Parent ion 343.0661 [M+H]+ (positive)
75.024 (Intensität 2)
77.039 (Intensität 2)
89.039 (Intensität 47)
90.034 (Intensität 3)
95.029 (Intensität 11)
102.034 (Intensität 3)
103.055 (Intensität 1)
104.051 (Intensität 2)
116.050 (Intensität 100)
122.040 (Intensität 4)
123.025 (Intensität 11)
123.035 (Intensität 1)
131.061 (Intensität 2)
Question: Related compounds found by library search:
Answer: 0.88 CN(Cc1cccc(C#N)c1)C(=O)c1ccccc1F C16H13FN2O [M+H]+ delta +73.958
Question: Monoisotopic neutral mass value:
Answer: 342.0587
Question: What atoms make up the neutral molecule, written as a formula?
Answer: C16H11FN4O2S
Question: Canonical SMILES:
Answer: N#Cc1ccccc1CS(=O)(=O)c1nnc(-c2ccccc2F)[nH]1
Question: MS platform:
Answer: Bruker timsTOF Pro 2
Question: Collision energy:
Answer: 60 eV
Question: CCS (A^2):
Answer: 172.8
